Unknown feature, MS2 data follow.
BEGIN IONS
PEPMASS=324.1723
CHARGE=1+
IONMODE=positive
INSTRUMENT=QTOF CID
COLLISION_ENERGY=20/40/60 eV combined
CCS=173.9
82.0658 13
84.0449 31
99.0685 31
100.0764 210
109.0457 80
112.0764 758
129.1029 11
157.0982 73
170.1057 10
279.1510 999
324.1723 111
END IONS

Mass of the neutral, [M+H]+ basis: 324.1723 - 1.0073 = 323.1650 Da
The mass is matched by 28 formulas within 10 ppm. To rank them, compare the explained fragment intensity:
C9H22FN9OS -0.6 ppm, 100%
C16H22FN3O3 +1.6 ppm, 100%
C9H19F2N9O2 +6.3 ppm, 100%
C12H18FN9O +9.9 ppm, 100%
Coverage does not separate C16H22FN3O3 from C9H19F2N9O2; the formula is C16H22FN3O3 (+1.6 ppm, RDBE 7).
Here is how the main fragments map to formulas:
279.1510 C15H20FN2O2+, loss of formamide (or NH3 + CO) (CH3NO)
157.0982 C7H13N2O2+, loss of C9H10FNO
112.0764 C6H10NO+, loss of C10H13FN2O2
109.0457 C7H6F+, loss of C9H17N3O3; fluorobenzyl
100.0764 C5H10NO+, loss of C11H13FN2O2; methylene-morpholinium
The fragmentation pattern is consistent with CC1OCCN(CC(=O)N(C)Cc2ccc(F)cc2)C1C(N)=O, formula C16H22FN3O3.
